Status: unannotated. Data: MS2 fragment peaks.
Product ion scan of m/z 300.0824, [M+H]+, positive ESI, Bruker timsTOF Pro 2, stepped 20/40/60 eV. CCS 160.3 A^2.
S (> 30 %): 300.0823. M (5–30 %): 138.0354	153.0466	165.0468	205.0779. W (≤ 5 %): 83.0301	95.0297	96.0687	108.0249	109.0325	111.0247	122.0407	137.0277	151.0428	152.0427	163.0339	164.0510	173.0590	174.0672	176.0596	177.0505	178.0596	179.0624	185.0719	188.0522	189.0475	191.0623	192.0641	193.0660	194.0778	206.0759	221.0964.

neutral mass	299.0740
formula	C12H14FN3O3S
groups	aniline nitrogen; sulfonamide; benzene ring; pyrrolidine; aryl fluoride
smiles	CS(=O)(=O)NC1CCN(c2nc3c(F)cccc3o2)C1
name	N-[1-(4-fluoro-1,3-benzoxazol-2-yl)pyrrolidin-3-yl]methanesulfonamide
